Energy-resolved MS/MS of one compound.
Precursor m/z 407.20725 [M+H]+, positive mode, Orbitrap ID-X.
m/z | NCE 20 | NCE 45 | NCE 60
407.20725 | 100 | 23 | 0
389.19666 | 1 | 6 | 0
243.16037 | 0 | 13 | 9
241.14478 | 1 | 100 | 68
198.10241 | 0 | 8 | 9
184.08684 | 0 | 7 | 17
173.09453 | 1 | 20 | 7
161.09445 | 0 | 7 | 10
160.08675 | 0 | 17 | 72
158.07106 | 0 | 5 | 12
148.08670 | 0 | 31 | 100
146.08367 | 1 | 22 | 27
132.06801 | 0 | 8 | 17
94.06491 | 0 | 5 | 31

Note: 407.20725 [C23H27N4O3+] is the top peak at low CE, replaced by 148.08670 [C8H10N3+] once the energy is high.
Q: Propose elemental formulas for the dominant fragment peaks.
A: 243.16037 C14H19N4+, 241.14478 C14H17N4+, 184.08684 C11H10N3+, 173.09453 C10H11N3+, 160.08675 C9H10N3+, 158.07106 C9H8N3+, 148.08670 C8H10N3+, 132.06801 C8H8N2+
Q: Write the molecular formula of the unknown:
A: C23H26N4O3
Q: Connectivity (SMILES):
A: c12ccccc1nc(N1CC3CN(C(=O)COc4ccccc4OC)CC3C1)n2C
Q: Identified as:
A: 2-(2-methoxyphenoxy)-1-[5-(1-methyl-1H-1,3-benzodiazol-2-yl)-octahydropyrrolo[3,4-c]pyrrol-2-yl]ethan-1-one
